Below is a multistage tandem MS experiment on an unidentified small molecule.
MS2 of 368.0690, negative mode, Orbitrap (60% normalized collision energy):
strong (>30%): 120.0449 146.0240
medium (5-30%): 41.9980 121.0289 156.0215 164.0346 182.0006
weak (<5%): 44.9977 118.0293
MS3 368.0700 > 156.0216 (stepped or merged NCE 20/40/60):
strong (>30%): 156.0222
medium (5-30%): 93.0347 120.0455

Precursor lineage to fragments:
C17H16ClFNO5- -(C10H9FO4)-> C7H7ClNO-
Precursor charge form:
[M+HCOO]-
MolecularFormula:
C16H15ClFNO3
Structure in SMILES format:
O=C(NCc1ccc(Cl)c(O)c1)OCCc1ccc(F)cc1
Any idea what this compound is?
4-FLUOROPHENETHYL 4-CHLORO-3-HYDROXYBENZYLCARBAMATE
